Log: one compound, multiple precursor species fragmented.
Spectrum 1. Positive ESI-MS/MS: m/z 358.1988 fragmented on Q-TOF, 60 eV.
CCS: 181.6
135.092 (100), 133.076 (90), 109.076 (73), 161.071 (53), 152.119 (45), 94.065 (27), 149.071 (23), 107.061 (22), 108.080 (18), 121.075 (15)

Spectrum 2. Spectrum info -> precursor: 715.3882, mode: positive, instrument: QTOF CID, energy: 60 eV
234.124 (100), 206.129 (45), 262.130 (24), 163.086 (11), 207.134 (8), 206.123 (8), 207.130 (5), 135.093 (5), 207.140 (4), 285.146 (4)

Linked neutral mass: 357.1915 from 358.1988 as [M+H]+, 357.1905 from 715.3882 as [2M+H]+
Question: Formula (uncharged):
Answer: C17H23N7O2
Question: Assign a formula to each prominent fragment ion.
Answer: from the [2M+H]+ precursor, 262.130 C12H16N5O2+, 234.124 C12H16N3O2+, 206.129 C11H16N3O+, 163.086 C9H11N2O+, 135.093 C8H11N2+
Question: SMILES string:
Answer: c1nc2n(n1)CCN(C(=O)C1CC(=O)N(CC)C1c1cnn(C)c1C)C2
